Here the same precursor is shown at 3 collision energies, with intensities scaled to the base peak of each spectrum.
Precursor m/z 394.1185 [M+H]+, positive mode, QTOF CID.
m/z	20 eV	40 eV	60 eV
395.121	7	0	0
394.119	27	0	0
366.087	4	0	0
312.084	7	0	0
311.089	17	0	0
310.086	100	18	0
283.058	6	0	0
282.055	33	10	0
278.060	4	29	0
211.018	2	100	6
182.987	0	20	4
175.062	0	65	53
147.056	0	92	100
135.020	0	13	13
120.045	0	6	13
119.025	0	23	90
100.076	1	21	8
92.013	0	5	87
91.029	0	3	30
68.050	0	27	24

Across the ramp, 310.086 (C13H16N3O4S+) is the base peak at the low end and 147.056 (C8H7N2O+) at the high end.
FRAGMENTS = 310.086 C13H16N3O4S+; 282.055 C11H12N3O4S+; 278.060 C12H12N3O3S+; 182.987 C6H3N2O3S+; 147.056 C8H7N2O+; 120.045 C7H6NO+; 119.025 C6H3N2O+; 100.076 C5H10NO+
FORMULA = C16H19N5O5S
SMILES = CCc1noc2ncc(S(=O)(=O)N3CC(OC)CC3c3nc(C)no3)cc12
